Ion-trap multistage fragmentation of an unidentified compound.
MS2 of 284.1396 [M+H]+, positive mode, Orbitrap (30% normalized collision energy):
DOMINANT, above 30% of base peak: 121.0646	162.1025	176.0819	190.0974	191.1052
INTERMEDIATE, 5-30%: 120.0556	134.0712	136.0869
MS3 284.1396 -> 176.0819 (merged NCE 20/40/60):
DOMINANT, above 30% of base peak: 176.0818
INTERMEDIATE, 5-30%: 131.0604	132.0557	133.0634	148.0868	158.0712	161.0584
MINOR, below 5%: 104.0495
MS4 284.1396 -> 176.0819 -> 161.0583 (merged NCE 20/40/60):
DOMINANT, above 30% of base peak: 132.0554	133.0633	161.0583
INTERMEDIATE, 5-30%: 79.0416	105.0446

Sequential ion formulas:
C16H18N3O2+ -(C7H8O)-> C9H10N3O+ -(CH3)-> C8H7N3O+
{"formula": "C16H17N3O2", "smiles": "CC(Oc1ccccc1)C(=O)Nc1nccnc1C1CC1"}
